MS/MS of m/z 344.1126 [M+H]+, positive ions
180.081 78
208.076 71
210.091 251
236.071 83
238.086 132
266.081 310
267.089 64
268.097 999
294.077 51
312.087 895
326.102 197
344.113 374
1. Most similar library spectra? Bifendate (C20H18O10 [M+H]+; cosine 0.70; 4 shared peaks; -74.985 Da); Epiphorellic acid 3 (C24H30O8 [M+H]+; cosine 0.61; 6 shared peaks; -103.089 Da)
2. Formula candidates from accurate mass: C18H17NO6 (-0.8 ppm), C11H23ClN3O5P (-3.1 ppm), C19H18FNO2S (+3.2 ppm); 36 CHNOPSFCl formulas within 5 ppm
3. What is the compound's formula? C18H17NO6
4. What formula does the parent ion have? C18H18NO6+
5. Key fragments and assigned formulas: 326.102 C18H16NO5+; 312.087 C17H14NO5+; 268.097 C16H14NO3+; 266.081 C16H12NO3+; 210.091 C14H12NO+
6. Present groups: carboxylic acid; ester; methoxy; benzene ring
7. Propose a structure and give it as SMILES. COC(=O)c1cc(-c2cc3c(cc2C(=O)O)OCO3)n2c1CCCC2
8. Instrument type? Orbitrap ID-X, MSn scans merged into one pseudo-MS2
9. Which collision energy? stepped or merged NCE 15/20/40/60
